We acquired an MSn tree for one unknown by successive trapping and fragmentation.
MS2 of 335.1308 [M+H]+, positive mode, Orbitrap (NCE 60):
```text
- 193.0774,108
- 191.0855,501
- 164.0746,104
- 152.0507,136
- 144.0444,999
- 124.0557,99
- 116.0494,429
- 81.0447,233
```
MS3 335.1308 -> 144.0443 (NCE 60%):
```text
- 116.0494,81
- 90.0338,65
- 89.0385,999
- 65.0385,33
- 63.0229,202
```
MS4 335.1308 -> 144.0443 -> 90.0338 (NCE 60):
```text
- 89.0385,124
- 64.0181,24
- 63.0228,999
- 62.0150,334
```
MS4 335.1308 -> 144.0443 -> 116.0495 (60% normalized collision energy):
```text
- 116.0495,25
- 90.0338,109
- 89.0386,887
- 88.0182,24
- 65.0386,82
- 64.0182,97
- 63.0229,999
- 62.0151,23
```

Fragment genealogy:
C19H16FN4O+ -(C10H10FN3)-> C9H6NO+ -(C3H2O)-> C6H4N+
C19H16FN4O+ -(C10H10FN3)-> C9H6NO+ -(CO)-> C8H6N+
1. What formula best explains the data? C19H15FN4O
2. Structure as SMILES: c1ccc(C#N)c(C)c1C(=O)Nc1ccc(-n2ccnc2C)c(F)c1
